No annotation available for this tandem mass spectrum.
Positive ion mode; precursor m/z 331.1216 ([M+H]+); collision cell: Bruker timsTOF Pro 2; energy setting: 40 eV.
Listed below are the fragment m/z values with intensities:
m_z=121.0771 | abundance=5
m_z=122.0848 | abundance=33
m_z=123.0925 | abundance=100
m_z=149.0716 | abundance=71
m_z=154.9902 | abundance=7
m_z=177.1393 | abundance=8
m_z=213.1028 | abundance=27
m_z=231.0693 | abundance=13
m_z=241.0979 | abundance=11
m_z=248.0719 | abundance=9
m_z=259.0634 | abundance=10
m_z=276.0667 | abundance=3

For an [M+H]+ ion, the uncharged species has mass 331.1216 - 1.0073 = 330.1143 Da.
Taking C18H19ClN2O2 from the 69 candidates at 10 ppm (+2.5 ppm error, RDBE 10).
Assign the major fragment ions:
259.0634 C14H12ClN2O+, loss of C4H8O
241.0979 C14H13N2O2+, loss of C4H7Cl
231.0693 C13H12ClN2+, loss of C5H8O2
213.1028 C13H13N2O+, loss of C5H7ClO
149.0716 C8H9N2O+, loss of C10H11ClO
123.0925 C7H11N2+, loss of C11H9ClO2
122.0848 C7H10N2+, loss of C11H10ClO2
The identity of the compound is Cc1ccc(NC(=O)c2c(Cl)cccc2OCC2CC2)c(C)n1, formula C18H19ClN2O2.
